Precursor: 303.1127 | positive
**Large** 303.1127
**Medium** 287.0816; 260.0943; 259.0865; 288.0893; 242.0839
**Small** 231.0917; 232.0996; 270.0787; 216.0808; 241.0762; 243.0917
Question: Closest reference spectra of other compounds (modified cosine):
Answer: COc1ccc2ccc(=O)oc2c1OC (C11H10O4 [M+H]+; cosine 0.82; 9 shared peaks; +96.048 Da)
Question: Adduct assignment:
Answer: [M+H]+
Question: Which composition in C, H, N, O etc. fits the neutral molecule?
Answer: C19H14N2O2
Question: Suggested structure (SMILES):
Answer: C1Cc2c(nc(OC)c(C#N)c2-c2ccco2)-c2ccccc21
Question: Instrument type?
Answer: Orbitrap ID-X
Question: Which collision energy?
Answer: NCE 20/45/60 merged
